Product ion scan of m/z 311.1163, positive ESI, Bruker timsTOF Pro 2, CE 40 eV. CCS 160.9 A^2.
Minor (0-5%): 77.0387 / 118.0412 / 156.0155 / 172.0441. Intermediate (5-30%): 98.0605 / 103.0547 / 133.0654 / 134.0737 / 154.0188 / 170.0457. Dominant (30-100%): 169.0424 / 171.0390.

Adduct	[M+H]+
Formula	C15H19ClN2O3
Smiles	c1cc(OC)cc(Cl)c1CCNC(=O)C1CC(=O)N(C)C1
